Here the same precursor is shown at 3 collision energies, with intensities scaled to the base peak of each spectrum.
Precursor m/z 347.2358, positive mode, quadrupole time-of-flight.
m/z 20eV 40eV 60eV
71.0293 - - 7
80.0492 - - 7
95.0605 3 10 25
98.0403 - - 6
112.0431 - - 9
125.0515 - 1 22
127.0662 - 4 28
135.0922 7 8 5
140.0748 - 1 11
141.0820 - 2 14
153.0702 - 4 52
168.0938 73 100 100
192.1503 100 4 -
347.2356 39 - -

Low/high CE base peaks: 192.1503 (C11H18N3+) / 168.0938 (C8H11FN3+).
Note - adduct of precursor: [M+H]+
What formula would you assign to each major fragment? 192.1503 C11H18N3+; 168.0938 C8H11FN3+; 127.0662 C6H8FN2+; 125.0515 C6H6FN2+; 95.0605 C5H7N2+
Anyone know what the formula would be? C18H27FN6
Resolved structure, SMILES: C1(c2cnn(C)c2)C(CN(C)c2ncnc(CC)c2F)CCCN1C
